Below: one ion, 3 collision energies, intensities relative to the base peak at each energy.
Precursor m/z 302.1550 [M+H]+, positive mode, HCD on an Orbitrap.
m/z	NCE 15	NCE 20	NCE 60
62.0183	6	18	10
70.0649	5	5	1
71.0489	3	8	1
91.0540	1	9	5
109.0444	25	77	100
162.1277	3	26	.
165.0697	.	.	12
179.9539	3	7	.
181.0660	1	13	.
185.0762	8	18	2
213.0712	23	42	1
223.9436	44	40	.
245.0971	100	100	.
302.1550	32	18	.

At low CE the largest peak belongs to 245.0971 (C15H14FO2+); by high CE, 109.0444 (C7H6F+) is largest.
1. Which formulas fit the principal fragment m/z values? 245.0971 C15H14FO2+, 213.0712 C14H10FO+, 185.0762 C13H10F+, 165.0697 C13H9+, 162.1277 C11H16N+, 109.0444 C7H6F+
2. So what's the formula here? C18H20FNO2
3. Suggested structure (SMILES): COc1cccc(CNC2CC2)c1OCc1ccccc1F
